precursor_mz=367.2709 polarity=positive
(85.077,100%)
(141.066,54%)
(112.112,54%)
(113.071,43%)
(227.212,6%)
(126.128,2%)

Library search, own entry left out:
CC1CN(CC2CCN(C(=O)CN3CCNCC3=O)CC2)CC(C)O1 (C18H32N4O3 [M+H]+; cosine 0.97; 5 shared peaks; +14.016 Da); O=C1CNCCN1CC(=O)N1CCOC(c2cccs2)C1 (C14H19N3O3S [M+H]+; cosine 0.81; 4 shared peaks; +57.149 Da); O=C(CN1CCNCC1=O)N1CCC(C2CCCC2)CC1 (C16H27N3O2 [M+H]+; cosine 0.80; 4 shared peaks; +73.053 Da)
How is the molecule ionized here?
[M+H]+
Formula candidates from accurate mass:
C19H34N4O3 (+1.5 ppm), C17H39N2O4P (-3.1 ppm), C18H39ClN2O3 (-3.5 ppm), C19H37ClF2N2 (+6.3 ppm); 19 CHNOPSFCl formulas within 10 ppm
Candidate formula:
C19H34N4O3
Determine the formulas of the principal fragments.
141.066 C6H9N2O2+, 112.112 C7H14N+, 85.077 C4H9N2+
Elucidated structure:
CC1CN(CCC2CCN(C(=O)CN3CCNCC3=O)CC2)CC(C)O1
Instrument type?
Bruker timsTOF Pro 2
Which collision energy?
40 eV
CCS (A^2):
186.6
